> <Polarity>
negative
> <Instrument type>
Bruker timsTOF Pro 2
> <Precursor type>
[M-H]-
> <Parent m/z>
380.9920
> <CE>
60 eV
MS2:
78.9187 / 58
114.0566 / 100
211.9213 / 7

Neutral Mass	381.9987
Precursor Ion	C15H14BrN2O3S-
Fragments	114.0566 C5H8NO2-; 78.9187 Br-
Diagnostic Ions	78.9187 = bromide
Formula	C15H15BrN2O3S
Rdbe	9
Groups	carboxylic acid, amide, benzene ring, pyrrolidine, thiazole, aryl bromide
Smiles	O=C(O)C1CCCN1C(=O)CCc1nc2cc(Br)ccc2s1
